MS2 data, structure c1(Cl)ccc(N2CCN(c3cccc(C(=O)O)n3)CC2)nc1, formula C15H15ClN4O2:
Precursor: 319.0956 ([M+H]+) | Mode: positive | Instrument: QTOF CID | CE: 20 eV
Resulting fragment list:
+, up to 5%: 181.0534 [C9H10ClN2+] | ++, 5 to 30%: 165.0664 [C8H9N2O2+], 301.0853 [C15H14ClN4O+], 155.0375 [C7H8ClN2+] | +++, over 30%: 319.0960 [C15H16ClN4O2+], 246.0795, 273.0906 [C14H14ClN4+]
Collision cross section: 168.4
